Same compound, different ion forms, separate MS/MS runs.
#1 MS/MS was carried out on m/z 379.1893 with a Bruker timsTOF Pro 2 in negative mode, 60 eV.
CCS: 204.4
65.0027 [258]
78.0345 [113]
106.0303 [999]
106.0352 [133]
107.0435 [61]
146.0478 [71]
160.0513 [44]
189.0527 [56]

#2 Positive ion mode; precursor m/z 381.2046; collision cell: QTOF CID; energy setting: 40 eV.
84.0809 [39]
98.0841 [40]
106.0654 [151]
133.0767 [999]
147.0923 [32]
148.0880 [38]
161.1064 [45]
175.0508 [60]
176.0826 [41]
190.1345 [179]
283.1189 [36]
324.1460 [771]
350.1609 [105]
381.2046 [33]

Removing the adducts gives 380.1966 from 379.1893 as [M-H]-, 380.1973 from 381.2046 as [M+H]+.
formula	C20H24N6O2
fragments	from the [M-H]- precursor, 160.0513 C8H6N3O-, 78.0345 C5H4N-
smiles	Cc1cc(C(=O)NCc2ccc(N3CCN(C)CC3)nc2)c2c(C)noc2n1
name	3,6-dimethyl-N-{[6-(4-methylpiperazin-1-yl)pyridin-3-yl]methyl}-[1,2]oxazolo[5,4-b]pyridine-4-carboxamide
